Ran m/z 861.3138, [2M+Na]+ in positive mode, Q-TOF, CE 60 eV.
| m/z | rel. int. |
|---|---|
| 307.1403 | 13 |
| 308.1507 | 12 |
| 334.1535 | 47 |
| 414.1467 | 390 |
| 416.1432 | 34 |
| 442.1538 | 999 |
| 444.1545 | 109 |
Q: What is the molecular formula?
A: C19H25N5O4S
Q: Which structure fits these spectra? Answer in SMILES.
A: Cc1c(C(=O)NCC2CCCO2)nnn1-c1cccc2c1CCN(S(C)(=O)=O)C2
